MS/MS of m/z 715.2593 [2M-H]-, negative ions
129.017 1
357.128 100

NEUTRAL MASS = 358.1340
FORMULA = C16H20F2N2O5
INSTRUMENT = Bruker timsTOF Pro 2
COLLISION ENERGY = 20 eV
CCS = 247.9
